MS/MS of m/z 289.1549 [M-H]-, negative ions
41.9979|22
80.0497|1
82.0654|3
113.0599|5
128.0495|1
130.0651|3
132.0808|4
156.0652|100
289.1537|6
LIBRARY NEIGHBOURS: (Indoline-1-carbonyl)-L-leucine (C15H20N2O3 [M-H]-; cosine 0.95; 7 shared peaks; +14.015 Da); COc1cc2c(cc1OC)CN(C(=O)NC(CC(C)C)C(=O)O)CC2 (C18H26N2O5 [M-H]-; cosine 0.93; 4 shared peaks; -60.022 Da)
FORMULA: C16H22N2O3
PRECURSOR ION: C16H21N2O3-
FRAGMENTS: 156.0652 C7H10NO3-, 132.0808 C9H10N-, 113.0599 C6H9O2-, 41.9979 CNO-
DIAGNOSTIC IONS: 41.9979 = cyanate
SMILES: CCC(C)C(NC(=O)N1CCCc2ccccc21)C(=O)O
INSTRUMENT: Orbitrap ID-X
COLLISION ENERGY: stepped or merged NCE 15/20/60
